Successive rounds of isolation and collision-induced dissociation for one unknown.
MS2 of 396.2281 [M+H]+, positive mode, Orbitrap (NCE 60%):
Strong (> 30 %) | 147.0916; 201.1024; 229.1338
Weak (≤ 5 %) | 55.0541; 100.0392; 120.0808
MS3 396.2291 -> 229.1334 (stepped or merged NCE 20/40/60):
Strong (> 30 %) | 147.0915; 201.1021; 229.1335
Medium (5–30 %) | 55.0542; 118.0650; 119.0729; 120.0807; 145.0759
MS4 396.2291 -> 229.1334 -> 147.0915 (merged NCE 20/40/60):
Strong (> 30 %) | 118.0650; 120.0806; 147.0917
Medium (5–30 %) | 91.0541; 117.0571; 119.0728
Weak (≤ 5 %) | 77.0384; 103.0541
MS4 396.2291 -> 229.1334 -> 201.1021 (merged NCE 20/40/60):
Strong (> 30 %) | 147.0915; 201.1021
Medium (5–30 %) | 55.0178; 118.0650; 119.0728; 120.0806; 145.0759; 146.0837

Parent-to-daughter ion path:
C23H30N3O3+ -(C9H13NO2)-> C14H17N2O+ -(C5H6O)-> C9H11N2+
C23H30N3O3+ -(C9H13NO2)-> C14H17N2O+ -(C2H4)-> C12H13N2O+
- State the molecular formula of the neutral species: C23H29N3O3
- SMILES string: O=C(NC1CCCC1)C1CC(=O)N(c2ccc3c(c2)CCN3C(=O)C2CCC2)C1
